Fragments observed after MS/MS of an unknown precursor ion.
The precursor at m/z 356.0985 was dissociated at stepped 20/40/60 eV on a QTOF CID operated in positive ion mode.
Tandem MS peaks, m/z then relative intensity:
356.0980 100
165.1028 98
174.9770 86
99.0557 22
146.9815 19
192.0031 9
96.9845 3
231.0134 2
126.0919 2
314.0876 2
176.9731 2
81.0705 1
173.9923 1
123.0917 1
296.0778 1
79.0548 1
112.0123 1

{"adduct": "[M+H]+", "formula": "C16H16ClF2N3O2", "smiles": "Cc1nnc(CC2CCC(NC(=O)c3c(F)ccc(F)c3Cl)C2)o1"}
